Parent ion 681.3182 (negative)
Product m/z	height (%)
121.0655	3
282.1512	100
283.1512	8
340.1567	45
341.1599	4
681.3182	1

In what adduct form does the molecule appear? [2M-H]-. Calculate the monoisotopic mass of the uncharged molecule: 341.1627. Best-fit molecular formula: C20H23NO4. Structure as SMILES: Cc1cc(C(=O)Nc2ccccc2C(C)C)cc(C)c1OCC(=O)O. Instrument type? Bruker timsTOF Pro 2. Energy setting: stepped 20/40/60 eV. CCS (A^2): 251.1.
